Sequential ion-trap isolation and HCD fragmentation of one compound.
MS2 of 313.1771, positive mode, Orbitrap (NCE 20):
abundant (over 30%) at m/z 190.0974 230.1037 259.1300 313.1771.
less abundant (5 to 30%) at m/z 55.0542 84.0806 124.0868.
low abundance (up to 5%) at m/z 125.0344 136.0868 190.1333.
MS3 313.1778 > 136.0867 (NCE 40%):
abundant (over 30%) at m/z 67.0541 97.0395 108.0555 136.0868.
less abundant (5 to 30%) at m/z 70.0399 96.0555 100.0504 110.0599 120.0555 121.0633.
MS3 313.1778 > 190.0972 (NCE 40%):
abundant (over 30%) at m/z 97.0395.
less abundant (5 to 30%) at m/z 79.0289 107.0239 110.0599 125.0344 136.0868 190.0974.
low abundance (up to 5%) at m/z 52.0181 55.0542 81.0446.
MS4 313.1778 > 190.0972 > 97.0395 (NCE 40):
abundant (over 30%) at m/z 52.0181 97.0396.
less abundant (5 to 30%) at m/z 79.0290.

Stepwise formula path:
C16H21N6O+ -(C9H11N3O)-> C7H10N3+
C16H21N6O+ -(C6H9N3)-> C10H12N3O+
{"adduct": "[M+H]+", "formula": "C16H20N6O", "name": "2-{2-[4-(CYCLOPROPYLMETHYL)-4H-1,2,4-TRIAZOL-3-YL]PIPERIDINE-1-CARBONYL}PYRAZINE", "smiles": "O=C(c1cnccn1)N1CCCCC1c1nncn1CC1CC1"}
